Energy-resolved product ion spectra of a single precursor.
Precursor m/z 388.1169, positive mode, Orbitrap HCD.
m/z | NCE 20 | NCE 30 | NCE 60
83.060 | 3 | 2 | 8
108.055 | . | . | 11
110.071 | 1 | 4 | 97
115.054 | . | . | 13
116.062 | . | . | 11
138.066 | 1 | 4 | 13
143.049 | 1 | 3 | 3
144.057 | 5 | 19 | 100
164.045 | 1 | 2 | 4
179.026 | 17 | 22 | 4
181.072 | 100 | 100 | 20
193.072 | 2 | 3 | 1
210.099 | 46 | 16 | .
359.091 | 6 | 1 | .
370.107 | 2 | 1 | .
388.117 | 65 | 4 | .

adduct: [M+H]+
formula: C18H18ClN5O3
smiles: Cn1ccnc1C1(CNC(=O)C2CC2c2ccc(Cl)cc2)NC(=O)NC1=O
